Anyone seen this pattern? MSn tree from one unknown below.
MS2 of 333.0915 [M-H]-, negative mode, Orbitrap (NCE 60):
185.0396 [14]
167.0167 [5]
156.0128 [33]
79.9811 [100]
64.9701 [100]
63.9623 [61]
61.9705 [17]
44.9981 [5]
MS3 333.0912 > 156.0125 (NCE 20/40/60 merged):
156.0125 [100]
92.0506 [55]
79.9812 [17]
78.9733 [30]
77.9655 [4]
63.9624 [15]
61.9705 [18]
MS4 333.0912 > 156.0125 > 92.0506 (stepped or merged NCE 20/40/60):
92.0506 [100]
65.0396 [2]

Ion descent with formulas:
C16H17N2O4S- -(C10H11NO2)-> C6H6NO2S- -(O2S)-> C6H6N-
- Empirical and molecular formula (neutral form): C16H18N2O4S
- SMILES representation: CCc1ccc(S(=O)(=O)NC(C)c2cccnc2)cc1C(=O)O
